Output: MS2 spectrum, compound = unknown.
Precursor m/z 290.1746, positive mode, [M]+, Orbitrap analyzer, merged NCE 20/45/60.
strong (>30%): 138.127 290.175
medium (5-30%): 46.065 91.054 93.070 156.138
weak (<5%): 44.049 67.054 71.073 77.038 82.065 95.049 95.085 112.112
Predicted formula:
C17H24NO3+
Groups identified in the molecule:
ester, alcohol, quaternary ammonium, benzene ring, piperidine, pyrrolidine
Any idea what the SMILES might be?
C[N+]1(C)C2CCC1CC(OC(=O)C(O)c1ccccc1)C2
Which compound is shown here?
Methylhomatropine
